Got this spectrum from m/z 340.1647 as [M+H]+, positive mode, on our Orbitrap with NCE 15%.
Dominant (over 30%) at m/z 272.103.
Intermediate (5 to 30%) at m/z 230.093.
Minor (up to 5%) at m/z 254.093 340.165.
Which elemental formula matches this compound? C19H21N3O3
Formula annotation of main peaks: 272.103 C14H14N3O3+, 230.093 C12H12N3O2+
Structure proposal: CC(=O)Nc1cccc(NC(=O)c2ccnc(OC3CCCC3)c2)c1
